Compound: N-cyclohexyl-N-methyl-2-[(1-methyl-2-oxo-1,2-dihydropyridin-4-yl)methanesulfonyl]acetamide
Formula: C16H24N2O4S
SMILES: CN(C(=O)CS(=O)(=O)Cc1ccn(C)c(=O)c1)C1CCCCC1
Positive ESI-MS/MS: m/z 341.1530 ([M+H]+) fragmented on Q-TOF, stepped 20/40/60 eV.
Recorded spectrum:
80.050 4 C5H6N+
94.066 8 C6H8N+
108.045 5 C6H6NO+
108.081 6 C7H10N+
122.060 3 C7H8NO+
123.068 100 C7H9NO+
136.076 22 C8H10NO+
138.055 5
164.071 11
259.075 53 C10H15N2O4S+
261.073 3
341.154 41 C16H25N2O4S+
CCS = 185.3
